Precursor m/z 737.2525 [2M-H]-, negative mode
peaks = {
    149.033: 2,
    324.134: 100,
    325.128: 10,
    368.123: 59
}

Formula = C17H18F3N3O3
Name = 2-(3-{2-methyl-2-[4-methyl-3-(trifluoromethyl)-1H-pyrazol-1-yl]propanamido}phenyl)acetic acid
Smiles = Cc1cn(C(C)(C)C(=O)Nc2cccc(CC(=O)O)c2)nc1C(F)(F)F
Instrument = Bruker timsTOF Pro 2
Collision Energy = 40 eV
Ccs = 259.2
